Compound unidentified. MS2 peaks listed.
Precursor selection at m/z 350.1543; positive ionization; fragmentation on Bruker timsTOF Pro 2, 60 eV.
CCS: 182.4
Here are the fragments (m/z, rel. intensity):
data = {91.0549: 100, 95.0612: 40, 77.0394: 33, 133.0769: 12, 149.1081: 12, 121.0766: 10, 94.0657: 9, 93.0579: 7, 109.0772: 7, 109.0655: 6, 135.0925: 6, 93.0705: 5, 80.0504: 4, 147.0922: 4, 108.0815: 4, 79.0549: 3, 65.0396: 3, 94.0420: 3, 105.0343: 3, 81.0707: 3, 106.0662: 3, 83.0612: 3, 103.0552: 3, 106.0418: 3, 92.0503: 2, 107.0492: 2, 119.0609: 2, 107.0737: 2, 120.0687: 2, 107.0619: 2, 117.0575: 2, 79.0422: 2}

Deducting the [M+H]+ adduct from the precursor gives 350.1543 - 1.0073 = 349.1470 Da.
formula_candidates=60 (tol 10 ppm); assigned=C17H23N3O3S; error=+2.9 ppm; rdbe=8
Consistent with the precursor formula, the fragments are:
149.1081 C9H13N2+, loss of C8H11NO3S
133.0769 C8H9N2+, loss of C9H15NO3S
121.0766 C7H9N2+, loss of C10H15NO3S
109.0772 C6H9N2+, loss of C11H15NO3S
95.0612 C5H7N2+, loss of C12H17NO3S
94.0657 C6H8N+, loss of C11H16N2O3S
93.0579 C6H7N+, loss of C11H17N2O3S
91.0549 C7H7+, loss of C10H17N3O3S
77.0394 C6H5+, loss of C11H19N3O3S; phenyl
Which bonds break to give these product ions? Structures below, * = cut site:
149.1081 *CCCCC(*)c1cc(C)n[nH]1
133.0769 *CCCC(*)c1cc(C)n[nH]1
121.0766 *CCC(*)c1cc(C)n[nH]1
109.0772 *CC(*)c1cc(C)n[nH]1
Identified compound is 1-(2-methoxy-5-methylbenzenesulfonyl)-2-(3-methyl-1H-pyrazol-5-yl)piperidine; C17H23N3O3S; COc1ccc(C)cc1S(=O)(=O)N1CCCCC1c1cc(C)n[nH]1
